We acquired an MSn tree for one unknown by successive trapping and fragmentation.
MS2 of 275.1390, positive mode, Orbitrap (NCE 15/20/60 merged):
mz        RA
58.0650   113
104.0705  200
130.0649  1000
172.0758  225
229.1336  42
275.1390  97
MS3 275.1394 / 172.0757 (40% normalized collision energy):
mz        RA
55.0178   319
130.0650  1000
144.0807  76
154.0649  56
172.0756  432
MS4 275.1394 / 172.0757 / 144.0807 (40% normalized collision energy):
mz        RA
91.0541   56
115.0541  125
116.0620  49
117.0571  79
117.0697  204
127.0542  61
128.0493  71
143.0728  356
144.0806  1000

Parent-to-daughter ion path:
C15H19N2O3+, minus C4H9NO2 gives C11H10NO+, minus CO gives C10H10N+
Q: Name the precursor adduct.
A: [M+H]+
Q: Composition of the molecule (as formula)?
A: C15H18N2O3
Q: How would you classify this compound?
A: Organic acids and derivatives > Carboxylic acids and derivatives > Amino acids, peptides, and analogues
Q: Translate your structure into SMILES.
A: [nH]1cc(CCC(=O)NC(CC)C(=O)O)c2ccccc12
Q: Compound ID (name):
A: 2-{[3-(1H-indol-3-yl)propanoyl]amino}butanoic acid
